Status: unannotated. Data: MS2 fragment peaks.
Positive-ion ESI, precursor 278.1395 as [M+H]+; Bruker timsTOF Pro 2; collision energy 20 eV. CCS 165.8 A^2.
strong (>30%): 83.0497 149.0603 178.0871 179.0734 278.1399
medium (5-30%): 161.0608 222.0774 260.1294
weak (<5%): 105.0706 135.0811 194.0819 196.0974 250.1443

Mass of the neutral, [M+H]+ basis: 278.1395 - 1.0073 = 277.1322 Da
At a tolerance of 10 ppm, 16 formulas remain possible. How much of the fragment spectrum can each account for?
C8H19N7O2S +0.5 ppm, 54%
C15H19NO4 +2.9 ppm, 86%
C9H20N5O3P +6.7 ppm, 58%
C8H16FN7O3 +8.5 ppm, 78%
A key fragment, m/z 222.0774, matches C11H12NO4+ derived from C15H19NO4 and has no counterpart in C8H16FN7O3.
The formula C15H19NO4 best accounts for the observed fragments, at +2.9 ppm and RDBE 7.
Major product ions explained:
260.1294 C15H18NO3+, loss of water (H2O)
250.1443 C14H20NO3+, loss of carbon monoxide (CO)
222.0774 C11H12NO4+, loss of C4H8
178.0871 C10H12NO2+, loss of C5H8O2
161.0608 C10H9O2+, loss of C5H11NO2
149.0603 C9H9O2+, loss of C6H11NO2
83.0497 C5H7O+, loss of C10H13NO3
Rough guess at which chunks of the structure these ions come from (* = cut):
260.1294 *C(=O)c1ccc(CCNC(=O)C2(C)CC2)c(OC)c1
222.0774 *C(=O)NCCc1ccc(C(=O)O)cc1OC
161.0608 *CCc1ccc(C(*)=O)cc1OC
83.0497 *C(=O)C1(C)CC1
The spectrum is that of 3-methoxy-4-{2-[(1-methylcyclopropyl)formamido]ethyl}benzoic acid, C15H19NO4, SMILES C(CNC(=O)C1(C)CC1)c1ccc(C(=O)O)cc1OC.
